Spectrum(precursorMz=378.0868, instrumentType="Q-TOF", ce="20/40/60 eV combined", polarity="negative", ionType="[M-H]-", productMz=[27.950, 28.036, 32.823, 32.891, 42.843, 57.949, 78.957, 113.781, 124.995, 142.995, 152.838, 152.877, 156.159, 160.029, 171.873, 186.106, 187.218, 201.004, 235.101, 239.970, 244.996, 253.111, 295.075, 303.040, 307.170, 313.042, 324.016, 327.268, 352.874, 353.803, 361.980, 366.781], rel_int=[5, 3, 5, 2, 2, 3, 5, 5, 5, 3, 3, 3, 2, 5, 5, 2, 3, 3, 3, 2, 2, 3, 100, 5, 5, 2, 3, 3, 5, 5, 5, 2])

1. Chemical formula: C18H13F4N3O2
2. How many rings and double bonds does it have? 12
3. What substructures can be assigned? amide; benzene ring; pyrazole; trifluoromethyl; aryl fluoride
4. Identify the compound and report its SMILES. O=C(Nc1ccc(OCC(F)(F)F)c(F)c1)c1cnn(-c2ccccc2)c1
